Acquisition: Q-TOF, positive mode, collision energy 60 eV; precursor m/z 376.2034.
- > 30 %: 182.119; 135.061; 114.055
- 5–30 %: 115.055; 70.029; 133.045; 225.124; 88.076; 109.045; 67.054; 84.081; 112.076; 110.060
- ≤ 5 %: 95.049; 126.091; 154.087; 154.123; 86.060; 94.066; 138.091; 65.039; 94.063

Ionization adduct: [M+H]+. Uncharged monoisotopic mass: 375.1958. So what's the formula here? C20H26FN3O3. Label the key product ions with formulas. 225.124 C11H17N2O3+, 135.061 C9H8F+, 133.045 C9H6F+, 115.055 C9H7+, 114.055 C5H8NO2+, 109.045 C7H6F+, 88.076 C4H10NO+, 70.029 C3H4NO+. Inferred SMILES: O=C(NC1CCc2c(F)cccc21)N1CCC(C(=O)N2CCOCC2)CC1.
